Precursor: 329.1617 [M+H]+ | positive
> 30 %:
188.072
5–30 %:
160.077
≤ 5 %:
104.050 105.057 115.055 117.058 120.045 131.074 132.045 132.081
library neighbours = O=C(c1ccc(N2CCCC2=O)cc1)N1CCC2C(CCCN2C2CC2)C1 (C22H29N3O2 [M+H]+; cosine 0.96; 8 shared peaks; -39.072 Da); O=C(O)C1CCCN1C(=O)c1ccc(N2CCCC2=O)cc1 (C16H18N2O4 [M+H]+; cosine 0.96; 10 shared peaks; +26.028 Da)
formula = C17H20N4O3
smiles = Cc1noc(C(C)(C)NC(=O)c2ccc(N3CCCC3=O)cc2)n1
name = N-[2-(3-methyl-1,2,4-oxadiazol-5-yl)propan-2-yl]-4-(2-oxopyrrolidin-1-yl)benzamide
instrument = Bruker timsTOF Pro 2
collision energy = 20/40/60 eV combined
ccs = 183.9
